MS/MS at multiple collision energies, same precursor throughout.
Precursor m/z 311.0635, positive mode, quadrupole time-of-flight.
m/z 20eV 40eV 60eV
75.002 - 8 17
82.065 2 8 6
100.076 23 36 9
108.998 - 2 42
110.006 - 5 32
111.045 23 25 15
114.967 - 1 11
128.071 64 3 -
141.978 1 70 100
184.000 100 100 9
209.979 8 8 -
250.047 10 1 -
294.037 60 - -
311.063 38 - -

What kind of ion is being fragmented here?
[M+H]+
Top-ranked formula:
C12H14N4O2S2
Best-matching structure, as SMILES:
NC(=O)CCCCC(=O)Nc1nc(-c2cccs2)ns1
Compound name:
N'-[3-(thiophen-2-yl)-1,2,4-thiadiazol-5-yl]hexanediamide
